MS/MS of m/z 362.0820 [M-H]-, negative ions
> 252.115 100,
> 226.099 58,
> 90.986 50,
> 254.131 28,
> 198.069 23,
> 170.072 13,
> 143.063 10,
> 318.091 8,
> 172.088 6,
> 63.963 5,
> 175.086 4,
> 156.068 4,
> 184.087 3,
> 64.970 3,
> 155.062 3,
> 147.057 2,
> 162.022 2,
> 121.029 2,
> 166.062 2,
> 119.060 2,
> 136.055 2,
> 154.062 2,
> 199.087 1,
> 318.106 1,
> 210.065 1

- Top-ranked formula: C16H17N3O5S
- Fragment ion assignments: 252.115 C15H14N3O-; 226.099 C13H12N3O-; 90.986 C2H3O2S-
- Please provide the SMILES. O=C(O)c1ccn(-c2cccc(CNC(=O)C3CCS(=O)(=O)C3)c2)n1
- Compound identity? 1-(3-{[(1,1-dioxo-1lambda6-thiolan-3-yl)formamido]methyl}phenyl)-1H-pyrazole-3-carboxylic acid
- Instrument: Bruker timsTOF Pro 2
- Collision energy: 40 eV
- Collision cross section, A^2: 194.0
